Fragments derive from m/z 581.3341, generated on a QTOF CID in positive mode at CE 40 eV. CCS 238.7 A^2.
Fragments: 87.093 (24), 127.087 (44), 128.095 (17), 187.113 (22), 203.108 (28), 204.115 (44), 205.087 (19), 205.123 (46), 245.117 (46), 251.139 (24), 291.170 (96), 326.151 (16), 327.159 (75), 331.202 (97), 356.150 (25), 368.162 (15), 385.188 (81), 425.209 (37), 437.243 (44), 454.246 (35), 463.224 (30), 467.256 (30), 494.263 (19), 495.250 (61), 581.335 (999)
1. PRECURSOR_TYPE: [2M+H]+
2. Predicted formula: C16H22N2O3
3. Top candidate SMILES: CC=Cc1ccc(OCC(=O)N2CCC(N)C2)c(OC)c1
